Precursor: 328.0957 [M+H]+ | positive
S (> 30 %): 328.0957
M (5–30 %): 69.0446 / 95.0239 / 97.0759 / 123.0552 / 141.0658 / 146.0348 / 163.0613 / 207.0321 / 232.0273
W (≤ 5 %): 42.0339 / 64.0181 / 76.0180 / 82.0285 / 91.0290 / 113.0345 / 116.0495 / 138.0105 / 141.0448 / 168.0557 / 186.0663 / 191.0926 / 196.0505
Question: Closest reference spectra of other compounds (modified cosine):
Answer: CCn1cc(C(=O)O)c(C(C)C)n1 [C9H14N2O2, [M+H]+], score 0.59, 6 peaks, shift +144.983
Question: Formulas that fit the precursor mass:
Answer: C16H14ClN5O (-0.8 ppm), C21H13NO3 (-3.4 ppm), C12H15FN5O3P (-3.8 ppm); 33 CHNOPSFCl formulas within 5 ppm
Question: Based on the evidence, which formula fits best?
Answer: C16H14ClN5O
Question: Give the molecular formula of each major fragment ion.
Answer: 232.0273 C11H7ClN3O+; 97.0759 C5H9N2+; 69.0446 C3H5N2+
Question: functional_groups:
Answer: amide, benzene ring, pyrazole, pyrimidine, aryl chloride
Question: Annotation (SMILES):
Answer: CCn1ccc(C(=O)Nc2cnc(-c3cccc(Cl)c3)nc2)n1
Question: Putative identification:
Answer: N-[2-(3-chlorophenyl)pyrimidin-5-yl]-1-ethyl-1H-pyrazole-3-carboxamide
Question: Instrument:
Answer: Orbitrap ID-X, MSn scans merged into one pseudo-MS2
Question: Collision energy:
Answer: stepped or merged NCE 20/40/45/60
